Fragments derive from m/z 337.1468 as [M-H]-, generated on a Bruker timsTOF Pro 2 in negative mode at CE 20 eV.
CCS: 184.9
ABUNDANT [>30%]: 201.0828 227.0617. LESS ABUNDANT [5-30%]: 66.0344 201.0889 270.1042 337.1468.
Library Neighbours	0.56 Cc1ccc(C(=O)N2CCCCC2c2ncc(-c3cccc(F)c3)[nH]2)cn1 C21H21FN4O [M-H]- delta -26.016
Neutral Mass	338.1543
Candidate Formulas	C11H20F6N4O (-0.2 ppm), C19H19FN4O (-0.6 ppm), C13H24ClF5N2 (-2.2 ppm), C16H20F2N4O2 (-4.0 ppm), C14H25F2N2O3P (-8.9 ppm); 48 CHNOPSFCl formulas within 10 ppm
Formula	C19H19FN4O
Fragments	201.0828 C12H10FN2-, 66.0344 C4H4N-
Smiles	O=C(NCCn1cccc1)NC(c1ccc(F)cc1)c1ccccn1
